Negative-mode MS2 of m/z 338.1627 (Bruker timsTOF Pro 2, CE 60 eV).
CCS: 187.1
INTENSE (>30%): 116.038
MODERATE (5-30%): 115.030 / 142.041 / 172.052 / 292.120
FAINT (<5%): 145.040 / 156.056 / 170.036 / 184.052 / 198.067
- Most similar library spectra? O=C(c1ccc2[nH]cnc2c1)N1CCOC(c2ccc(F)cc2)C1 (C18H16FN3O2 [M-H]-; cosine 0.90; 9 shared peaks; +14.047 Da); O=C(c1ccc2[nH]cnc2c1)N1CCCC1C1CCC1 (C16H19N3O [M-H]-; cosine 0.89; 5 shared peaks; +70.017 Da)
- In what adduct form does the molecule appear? [M-H]-
- Possible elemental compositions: C18H21N5O2 (+1.3 ppm), C16H26N3O3P (-3.5 ppm), C17H25NO6 (+5.3 ppm), C16H31Cl2NO2 (-9.5 ppm), C10H22FN7O5 (+9.8 ppm); 33 CHNOPSFCl formulas within 10 ppm
- Which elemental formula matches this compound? C18H21N5O2
- Identify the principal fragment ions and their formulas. 172.052 C9H6N3O-, 116.038 C7H4N2-, 115.030 C7H3N2-
- SMILES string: COCC1CN(C(=O)c2ccc3[nH]cnc3c2)CC1c1cnn(C)c1
